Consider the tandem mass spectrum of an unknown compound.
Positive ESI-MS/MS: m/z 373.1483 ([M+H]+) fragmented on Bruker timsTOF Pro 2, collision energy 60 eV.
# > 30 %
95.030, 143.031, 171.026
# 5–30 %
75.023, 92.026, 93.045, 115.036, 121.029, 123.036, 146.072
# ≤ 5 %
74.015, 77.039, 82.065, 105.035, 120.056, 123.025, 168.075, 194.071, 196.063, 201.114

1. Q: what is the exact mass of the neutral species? 372.1398
2. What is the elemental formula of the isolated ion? C19H19F2N4O2+
3. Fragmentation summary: 171.026 C8H5F2O2+; 146.072 C8H8N3+; 143.031 C7H5F2O+; 121.029 C7H5O2+; 120.056 C6H6N3+; 115.036 C6H5F2+; 95.030 C6H4F+; 75.023 C6H3+
4. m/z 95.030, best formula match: C6H4F+
5. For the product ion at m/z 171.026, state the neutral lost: C11H14N4
6. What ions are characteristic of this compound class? 77.039 = phenyl
7. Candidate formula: C19H18F2N4O2
8. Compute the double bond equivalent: 12
9. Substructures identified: amide; benzene ring; pyridine; piperidine
10. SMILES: O=C(c1cccc(OC(F)F)c1)N1CCC(c2nnc3ccccn23)CC1
